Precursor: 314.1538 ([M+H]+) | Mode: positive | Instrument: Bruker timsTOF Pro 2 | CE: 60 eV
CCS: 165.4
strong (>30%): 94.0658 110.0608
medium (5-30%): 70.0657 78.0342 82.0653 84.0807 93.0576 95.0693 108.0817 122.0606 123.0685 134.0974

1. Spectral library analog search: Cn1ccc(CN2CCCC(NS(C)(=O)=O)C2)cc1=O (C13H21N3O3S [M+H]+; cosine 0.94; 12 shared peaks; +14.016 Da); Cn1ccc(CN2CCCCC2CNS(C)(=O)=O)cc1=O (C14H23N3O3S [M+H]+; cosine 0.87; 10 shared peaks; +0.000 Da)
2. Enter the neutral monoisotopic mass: 313.1460
3. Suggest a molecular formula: C14H23N3O3S
4. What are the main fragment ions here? 123.0685 C7H9NO+, 122.0606 C7H8NO+, 110.0608 C6H8NO+, 94.0658 C6H8N+, 93.0576 C6H7N+, 84.0807 C5H10N+, 82.0653 C5H8N+, 78.0342 C5H4N+
5. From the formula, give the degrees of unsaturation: 5
6. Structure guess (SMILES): C1CC(NS(=O)(=O)CC)CN(Cc2ccn(C)c(=O)c2)C1
7. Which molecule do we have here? N-{1-[(1-methyl-2-oxo-1,2-dihydropyridin-4-yl)methyl]piperidin-3-yl}ethane-1-sulfonamide
